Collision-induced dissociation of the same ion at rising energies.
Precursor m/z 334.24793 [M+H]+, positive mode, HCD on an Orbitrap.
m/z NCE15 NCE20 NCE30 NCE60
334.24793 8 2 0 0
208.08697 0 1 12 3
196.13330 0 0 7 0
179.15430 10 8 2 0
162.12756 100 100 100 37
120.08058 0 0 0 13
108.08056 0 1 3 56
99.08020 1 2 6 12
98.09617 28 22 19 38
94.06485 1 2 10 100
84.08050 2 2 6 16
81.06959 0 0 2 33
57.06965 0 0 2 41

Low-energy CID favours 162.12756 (C11H16N+), whereas high-energy CID favours 94.06485 (C6H8N+).
Based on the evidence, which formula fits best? C19H31N3O2
Predicted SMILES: N1(C(=O)CNC(=O)CC(C)(C)C)CCCCCC1c1cccn1C
